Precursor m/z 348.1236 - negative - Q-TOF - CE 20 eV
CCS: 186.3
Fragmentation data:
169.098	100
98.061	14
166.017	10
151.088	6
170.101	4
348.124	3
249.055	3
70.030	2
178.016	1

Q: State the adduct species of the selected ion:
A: [M-H]-
Q: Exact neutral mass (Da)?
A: 349.1306
Q: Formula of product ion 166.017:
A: C7H5ClN3-
Q: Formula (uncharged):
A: C16H20ClN5O2
Q: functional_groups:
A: amide, pyrazole, pyrimidine, aryl chloride
Q: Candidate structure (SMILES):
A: O=C(CCNC(=O)C1CCC1)NCCc1cnc2c(Cl)cnn2c1
